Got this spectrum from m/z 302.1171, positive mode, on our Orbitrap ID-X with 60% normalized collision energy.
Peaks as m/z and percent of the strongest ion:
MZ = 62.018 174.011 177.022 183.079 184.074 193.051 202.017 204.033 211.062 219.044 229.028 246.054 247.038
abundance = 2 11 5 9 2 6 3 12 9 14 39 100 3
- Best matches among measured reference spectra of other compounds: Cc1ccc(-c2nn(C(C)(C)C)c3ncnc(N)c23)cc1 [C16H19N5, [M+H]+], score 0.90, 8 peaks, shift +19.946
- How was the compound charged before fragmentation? [M+H]+
- Neutral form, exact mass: 301.1094
- Candidate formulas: C12H19N3O4S (+0.7 ppm), C15H16ClN5 (+1.3 ppm), C11H21ClFNO5 (+2.0 ppm), C9H17F2N3O6 (+4.3 ppm); 21 CHNOPSFCl formulas within 5 ppm
- What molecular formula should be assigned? C15H16ClN5
- Assigned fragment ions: 246.054 C11H9ClN5+, 229.028 C11H6ClN4+, 193.051 C11H5N4+
- What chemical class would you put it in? Organoheterocyclic compounds > Azoles > Pyrazoles
- Translate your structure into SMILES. CC(C)(C)n1nc(-c2ccc(Cl)cc2)c2c(N)ncnc21
- What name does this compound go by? PP-2
